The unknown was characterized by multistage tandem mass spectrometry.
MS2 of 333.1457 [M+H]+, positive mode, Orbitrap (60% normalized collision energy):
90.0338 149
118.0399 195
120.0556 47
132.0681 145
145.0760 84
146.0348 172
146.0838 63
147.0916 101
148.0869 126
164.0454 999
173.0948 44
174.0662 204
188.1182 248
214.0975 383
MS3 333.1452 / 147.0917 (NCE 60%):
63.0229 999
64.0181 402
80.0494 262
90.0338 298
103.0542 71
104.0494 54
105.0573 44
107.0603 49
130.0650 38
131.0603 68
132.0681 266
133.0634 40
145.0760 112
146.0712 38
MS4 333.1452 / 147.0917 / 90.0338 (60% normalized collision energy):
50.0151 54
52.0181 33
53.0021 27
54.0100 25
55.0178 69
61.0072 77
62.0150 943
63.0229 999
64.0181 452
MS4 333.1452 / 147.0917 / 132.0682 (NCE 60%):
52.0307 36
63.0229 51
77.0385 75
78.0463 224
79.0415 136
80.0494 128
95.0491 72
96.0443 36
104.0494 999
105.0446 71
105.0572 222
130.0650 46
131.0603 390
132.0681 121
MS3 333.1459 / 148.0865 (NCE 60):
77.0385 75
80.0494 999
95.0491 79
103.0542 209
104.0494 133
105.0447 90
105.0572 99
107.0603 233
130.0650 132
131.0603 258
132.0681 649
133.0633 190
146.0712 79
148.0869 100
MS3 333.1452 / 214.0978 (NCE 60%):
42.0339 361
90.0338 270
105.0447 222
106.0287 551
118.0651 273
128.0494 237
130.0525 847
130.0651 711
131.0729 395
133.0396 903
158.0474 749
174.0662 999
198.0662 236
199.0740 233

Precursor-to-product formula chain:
C18H17N6O+, minus C6H5N3 gives C12H12N3O+
{"formula": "C18H16N6O", "smiles": "Cc1cc(C)n(-c2ccc(NC(=O)c3[nH]nc4ncccc34)cc2)n1"}
